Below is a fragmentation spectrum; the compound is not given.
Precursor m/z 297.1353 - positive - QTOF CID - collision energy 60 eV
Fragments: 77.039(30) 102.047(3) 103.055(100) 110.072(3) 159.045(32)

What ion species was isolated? [M+H]+. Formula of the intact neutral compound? C16H16N4O2. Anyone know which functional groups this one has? amide; benzene ring; furan. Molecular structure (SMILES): Cc1cccc2cc(C(=O)N3CCn4c(C)nnc4C3)oc12.
